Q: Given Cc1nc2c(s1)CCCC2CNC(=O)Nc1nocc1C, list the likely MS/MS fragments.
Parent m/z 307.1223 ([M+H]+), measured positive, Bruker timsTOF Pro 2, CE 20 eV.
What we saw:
183.096 100 C9H15N2S+
209.075 52 C10H13N2OS+
307.123 44 C14H19N4O2S+
166.069 12 C9H12NS+
185.091 5
125.035 5 C5H5N2O2+
211.072 3
99.056 2 C4H7N2O+
